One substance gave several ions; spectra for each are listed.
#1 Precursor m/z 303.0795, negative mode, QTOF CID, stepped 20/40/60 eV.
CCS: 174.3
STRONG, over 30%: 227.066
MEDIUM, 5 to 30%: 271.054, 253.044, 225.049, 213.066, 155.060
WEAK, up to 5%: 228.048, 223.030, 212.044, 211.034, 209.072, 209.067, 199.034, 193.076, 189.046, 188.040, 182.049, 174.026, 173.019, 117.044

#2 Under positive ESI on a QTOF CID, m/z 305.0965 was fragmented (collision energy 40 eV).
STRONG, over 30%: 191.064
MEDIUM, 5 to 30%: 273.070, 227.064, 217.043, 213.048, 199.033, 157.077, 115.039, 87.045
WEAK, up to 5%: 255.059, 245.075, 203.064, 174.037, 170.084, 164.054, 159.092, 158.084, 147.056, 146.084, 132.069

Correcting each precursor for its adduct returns 304.0868 from 303.0795 as [M-H]-, 304.0892 from 305.0965 as [M+H]+.
{"formula": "C15H16N2O3S", "fragments": "from the [M-H]- precursor, 271.054 C14H11N2O2S-; 253.044 C14H9N2OS-; 227.066 C13H11N2S-; 225.049 C13H9N2S-; 117.044 C7H5N2-", "smiles": "COC(=O)CCC(=O)Nc1cccnc1-c1csc(C)c1"}
